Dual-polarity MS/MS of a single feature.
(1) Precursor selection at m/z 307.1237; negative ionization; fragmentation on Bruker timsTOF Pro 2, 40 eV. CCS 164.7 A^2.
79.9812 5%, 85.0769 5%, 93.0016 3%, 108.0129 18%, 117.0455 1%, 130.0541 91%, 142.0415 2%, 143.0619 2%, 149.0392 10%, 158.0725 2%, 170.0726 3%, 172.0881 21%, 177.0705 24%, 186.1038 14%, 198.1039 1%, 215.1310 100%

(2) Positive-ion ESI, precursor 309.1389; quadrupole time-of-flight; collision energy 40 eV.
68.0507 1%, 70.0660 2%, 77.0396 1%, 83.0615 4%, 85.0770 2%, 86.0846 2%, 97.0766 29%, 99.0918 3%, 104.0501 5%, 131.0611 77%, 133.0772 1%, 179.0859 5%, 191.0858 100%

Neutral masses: 308.1310 from 307.1237 as [M-H]-; 308.1316 from 309.1389 as [M+H]+.
- Candidate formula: C14H20N4O2S
- Exercise: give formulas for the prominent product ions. from the [M-H]- precursor, 215.1310 C12H15N4-; 177.0705 C6H13N2O2S-; 172.0881 C10H10N3-; 130.0541 C8H6N2-; 108.0129 C2H6NO2S-
- Identify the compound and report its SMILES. CCS(=O)(=O)N1CCN(Cc2nc3ccccc3[nH]2)CC1
- Which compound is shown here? 2-{[4-(ethanesulfonyl)piperazin-1-yl]methyl}-1H-1,3-benzodiazole
